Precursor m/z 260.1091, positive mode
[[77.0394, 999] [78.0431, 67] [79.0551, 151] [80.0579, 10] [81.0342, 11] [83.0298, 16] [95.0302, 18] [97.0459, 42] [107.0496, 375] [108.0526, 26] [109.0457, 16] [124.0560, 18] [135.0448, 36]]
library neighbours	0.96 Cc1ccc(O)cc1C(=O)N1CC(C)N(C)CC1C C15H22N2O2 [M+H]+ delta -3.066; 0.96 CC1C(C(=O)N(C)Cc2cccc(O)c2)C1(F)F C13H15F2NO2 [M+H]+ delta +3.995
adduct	[M+H]+
formula	C15H14FNO2
groups	amide; phenol; benzene ring; aryl fluoride
smiles	Cc1cc(O)cc(C(=O)Nc2ccc(C)c(F)c2)c1
instrument	Bruker timsTOF Pro 2
collision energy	60 eV
ccs	162.5
